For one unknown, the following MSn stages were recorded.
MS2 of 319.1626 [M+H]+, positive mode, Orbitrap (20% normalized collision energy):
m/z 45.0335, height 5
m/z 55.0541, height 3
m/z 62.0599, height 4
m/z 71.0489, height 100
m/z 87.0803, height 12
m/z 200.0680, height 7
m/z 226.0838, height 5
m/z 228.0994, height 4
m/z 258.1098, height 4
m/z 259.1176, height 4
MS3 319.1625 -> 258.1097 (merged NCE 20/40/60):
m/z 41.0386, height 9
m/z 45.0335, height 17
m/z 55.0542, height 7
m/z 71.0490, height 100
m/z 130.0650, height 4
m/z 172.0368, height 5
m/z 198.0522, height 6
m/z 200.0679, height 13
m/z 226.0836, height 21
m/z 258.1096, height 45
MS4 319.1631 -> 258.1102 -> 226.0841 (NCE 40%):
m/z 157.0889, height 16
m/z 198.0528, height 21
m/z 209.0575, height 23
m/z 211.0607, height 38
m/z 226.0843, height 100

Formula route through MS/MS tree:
C15H22F3N2O2+ -(C2H7NO)-> C13H15F3NO+ -(CH4O)-> C12H11F3N+
1. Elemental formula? C15H21F3N2O2
2. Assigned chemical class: Benzene and substituted derivatives / Trifluoromethylbenzenes
3. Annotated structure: FC(F)(F)c1ccc(C(CCCCOC)=NOCCN)cc1
4. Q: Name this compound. fluvoxamine
